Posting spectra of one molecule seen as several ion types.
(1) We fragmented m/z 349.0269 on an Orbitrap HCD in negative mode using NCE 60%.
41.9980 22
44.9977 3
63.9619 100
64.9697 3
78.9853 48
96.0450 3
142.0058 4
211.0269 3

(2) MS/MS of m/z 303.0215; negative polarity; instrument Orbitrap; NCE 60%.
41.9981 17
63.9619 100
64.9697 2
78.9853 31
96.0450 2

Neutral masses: 304.0287 from 349.0269 as [M+HCOO]-, 304.0288 from 303.0215 as [M-H]-.
Neutral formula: C11H13ClN2O4S. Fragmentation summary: from the [M+HCOO]- precursor, 96.0450 C5H6NO-, 78.9853 CH3O2S-, 64.9697 HO2S-, 63.9619 O2S-, 41.9980 CNO-. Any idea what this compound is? 5-chloro-N-(1,1-dioxo-1lambda6-thiolan-3-yl)-6-methoxypyridine-3-carboxamide. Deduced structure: COc1ncc(C(=O)NC2CCS(=O)(=O)C2)cc1Cl.
